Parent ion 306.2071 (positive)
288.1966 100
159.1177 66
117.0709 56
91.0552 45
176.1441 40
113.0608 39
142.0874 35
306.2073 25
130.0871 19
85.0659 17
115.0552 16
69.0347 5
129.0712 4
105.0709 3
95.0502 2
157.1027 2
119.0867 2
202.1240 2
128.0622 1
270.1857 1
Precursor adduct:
[M+H]+
Computed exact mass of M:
305.1991
Molecular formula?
C18H27NO3
Annotate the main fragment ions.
288.1966 C18H26NO2+, 176.1441 C12H18N+, 159.1177 C12H15+, 142.0874 C7H12NO2+, 130.0871 C6H12NO2+, 117.0709 C9H9+, 113.0608 C6H9O2+, 91.0552 C7H7+
Enter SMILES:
CC1OCCC1C(=O)NCC(C)(Cc1ccccc1)C(C)O
Compound:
N-(2-benzyl-3-hydroxy-2-methylbutyl)-2-methyloxolane-3-carboxamide
Which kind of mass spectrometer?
Bruker timsTOF Pro 2
Energy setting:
stepped 20/40/60 eV
Collision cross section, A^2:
172.2
